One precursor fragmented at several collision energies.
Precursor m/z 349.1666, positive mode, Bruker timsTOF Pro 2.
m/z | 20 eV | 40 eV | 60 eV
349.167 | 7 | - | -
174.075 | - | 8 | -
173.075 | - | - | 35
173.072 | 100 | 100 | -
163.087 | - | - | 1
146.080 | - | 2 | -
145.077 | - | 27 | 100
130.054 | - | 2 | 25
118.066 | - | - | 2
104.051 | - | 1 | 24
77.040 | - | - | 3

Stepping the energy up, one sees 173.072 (C10H9N2O+) lose its lead to 145.077 (C9H9N2+).
ADDUCT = [M+H]+
FRAGMENTS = 173.072 C10H9N2O+; 145.077 C9H9N2+; 130.054 C8H6N2+; 104.051 C7H6N+
FORMULA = C20H20N4O2
SMILES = Cc1nc2cc(C(=O)Nc3ccccc3N3CCCC3=O)ccc2n1C
